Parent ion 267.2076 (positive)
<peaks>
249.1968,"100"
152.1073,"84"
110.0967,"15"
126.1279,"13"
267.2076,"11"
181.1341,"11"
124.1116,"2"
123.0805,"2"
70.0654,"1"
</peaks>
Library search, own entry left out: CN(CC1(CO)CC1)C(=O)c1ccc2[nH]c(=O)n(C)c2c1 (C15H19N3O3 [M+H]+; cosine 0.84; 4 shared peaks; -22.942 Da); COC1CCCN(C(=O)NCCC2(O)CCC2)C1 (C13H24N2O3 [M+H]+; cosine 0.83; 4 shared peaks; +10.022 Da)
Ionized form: [M+H]+
Possible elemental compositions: C8H26N8S (+0.8 ppm), C12H27FN2O3 (-0.9 ppm), C15H26N2O2 (+3.4 ppm), C10H27ClN6 (+6.6 ppm), C8H23FN8O (+9.2 ppm)
Elemental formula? C15H26N2O2
What's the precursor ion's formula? C15H27N2O2+
Structure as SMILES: O=C(NCCC1(O)CCC1)N1CCCC(C2CC2)C1
Instrument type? Bruker timsTOF Pro 2
Energy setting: 20 eV
Collision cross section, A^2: 167.0
